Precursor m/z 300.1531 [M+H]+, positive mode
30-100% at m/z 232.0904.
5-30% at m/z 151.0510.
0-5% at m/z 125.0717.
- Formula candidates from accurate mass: C11H20F3N3O3 (+0.5 ppm), C14H19F2N3O2 (+4.3 ppm), C11H23F2N3O2S (-7.0 ppm), C13H21N3O5 (-7.7 ppm); 25 CHNOPSFCl formulas within 10 ppm
- What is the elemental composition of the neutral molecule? C14H19F2N3O2
- Formula, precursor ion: C14H20F2N3O2+
- Identify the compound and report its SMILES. O=C(NCc1ccnc(OC2CCCC2)c1)NCC(F)F
- Instrument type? Bruker timsTOF Pro 2
- Which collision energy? 20 eV
- Collision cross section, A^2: 169.7
